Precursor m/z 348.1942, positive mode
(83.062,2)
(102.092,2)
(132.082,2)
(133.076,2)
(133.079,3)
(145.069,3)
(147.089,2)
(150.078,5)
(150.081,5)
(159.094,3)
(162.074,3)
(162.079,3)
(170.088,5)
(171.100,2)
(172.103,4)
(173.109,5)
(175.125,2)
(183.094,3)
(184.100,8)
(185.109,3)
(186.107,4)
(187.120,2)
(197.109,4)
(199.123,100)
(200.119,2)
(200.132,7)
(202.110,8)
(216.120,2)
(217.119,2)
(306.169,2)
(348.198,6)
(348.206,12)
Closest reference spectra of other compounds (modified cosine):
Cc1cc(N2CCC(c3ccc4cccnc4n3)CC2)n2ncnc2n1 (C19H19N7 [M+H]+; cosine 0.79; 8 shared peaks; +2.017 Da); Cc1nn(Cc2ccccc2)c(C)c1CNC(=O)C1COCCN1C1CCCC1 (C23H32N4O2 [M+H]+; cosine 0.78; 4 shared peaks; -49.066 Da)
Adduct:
[M+H]+
Formula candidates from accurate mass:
C19H21N7 (+3.1 ppm), C13H23F2N7O2 (-3.5 ppm), C15H26F5NO2 (-4.2 ppm), C16H25N7S (-6.6 ppm), C18H25N3O4 (+7.0 ppm); 36 CHNOPSFCl formulas within 10 ppm
Suggest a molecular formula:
C19H21N7
Note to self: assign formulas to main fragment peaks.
202.110 C10H12N5+, 200.132 C13H16N2+, 199.123 C13H15N2+, 197.109 C13H13N2+, 184.100 C12H12N2+, 173.109 C11H13N2+, 172.103 C11H12N2+, 150.078 C6H8N5+
Enter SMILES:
Cc1ccc2[nH]c(C3CCCN(c4cc(C)nc5ncnn45)C3)nc2c1
Which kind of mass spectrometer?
Bruker timsTOF Pro 2
Which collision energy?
40 eV
CCS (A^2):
184.8
